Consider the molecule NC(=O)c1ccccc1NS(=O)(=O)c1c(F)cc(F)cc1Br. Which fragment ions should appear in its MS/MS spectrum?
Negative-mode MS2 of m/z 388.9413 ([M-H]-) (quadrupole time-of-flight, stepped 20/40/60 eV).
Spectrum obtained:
{"peaks": [[78.9191, 67, "Br-"], [79.9582, 2, "O3S-"], [117.0463, 21, "C7H5N2-"], [182.0400, 6], [197.0039, 10], [202.0462, 3], [210.0359, 5], [225.0458, 3], [249.8985, 8], [289.9631, 24], [304.9733, 17], [309.0154, 14, "C13H7F2N2O3S-"], [368.9350, 40, "C13H7BrFN2O3S-"], [388.9414, 100, "C13H8BrF2N2O3S-"]]}
